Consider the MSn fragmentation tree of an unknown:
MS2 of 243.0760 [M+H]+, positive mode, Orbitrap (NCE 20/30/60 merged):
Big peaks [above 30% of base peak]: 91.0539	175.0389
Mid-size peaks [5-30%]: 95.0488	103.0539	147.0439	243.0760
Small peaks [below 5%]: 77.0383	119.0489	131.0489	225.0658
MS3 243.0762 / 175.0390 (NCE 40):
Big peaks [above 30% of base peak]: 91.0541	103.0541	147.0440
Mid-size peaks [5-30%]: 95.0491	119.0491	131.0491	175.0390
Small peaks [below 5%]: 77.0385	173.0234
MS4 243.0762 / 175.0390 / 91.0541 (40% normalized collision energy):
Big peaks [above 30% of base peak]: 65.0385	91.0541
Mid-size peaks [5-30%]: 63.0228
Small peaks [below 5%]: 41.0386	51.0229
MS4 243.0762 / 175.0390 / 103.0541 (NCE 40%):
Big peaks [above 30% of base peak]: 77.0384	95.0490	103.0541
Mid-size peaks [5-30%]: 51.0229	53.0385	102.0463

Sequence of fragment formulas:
C13H11N2O3+, minus C3H4N2 gives C10H7O3+, minus C3O3 gives C7H7+
C13H11N2O3+, minus C3H4N2 gives C10H7O3+, minus C2O3 gives C8H7+
Question: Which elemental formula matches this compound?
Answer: C13H10N2O3
Question: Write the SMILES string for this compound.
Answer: O=C(O)c1oc2ccccc2c1Cn1cccn1
